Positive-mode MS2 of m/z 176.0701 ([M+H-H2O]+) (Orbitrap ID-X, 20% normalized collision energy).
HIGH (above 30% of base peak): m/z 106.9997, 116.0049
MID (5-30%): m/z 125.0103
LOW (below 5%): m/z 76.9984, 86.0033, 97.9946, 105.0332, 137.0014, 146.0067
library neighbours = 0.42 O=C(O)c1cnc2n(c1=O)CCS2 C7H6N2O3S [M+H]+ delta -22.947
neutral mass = 193.0739
formula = C10H11NO3
